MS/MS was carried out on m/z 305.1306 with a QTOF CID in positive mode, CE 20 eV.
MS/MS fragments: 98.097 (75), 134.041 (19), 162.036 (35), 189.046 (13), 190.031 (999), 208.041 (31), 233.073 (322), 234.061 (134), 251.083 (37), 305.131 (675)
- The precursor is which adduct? [M+H]+
- Exact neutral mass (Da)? 304.1223
- Molecular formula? C16H17FN2O3
- Give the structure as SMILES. CC1C(C)OCCN1C(=O)c1ncoc1-c1ccc(F)cc1
